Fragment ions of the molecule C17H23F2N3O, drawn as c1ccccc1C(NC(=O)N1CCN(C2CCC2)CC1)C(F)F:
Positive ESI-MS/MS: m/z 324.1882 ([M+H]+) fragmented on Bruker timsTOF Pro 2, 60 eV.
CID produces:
70.0651 242 C4H8N+
85.0763 138 C4H9N2+
87.0917 919 C4H11N2+
91.0544 999 C7H7+
98.0967 156 C6H12N+
99.0918 538 C5H11N2+
141.0512 196 C8H7F2+
141.1389 764 C8H17N2+
CCS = 174.7
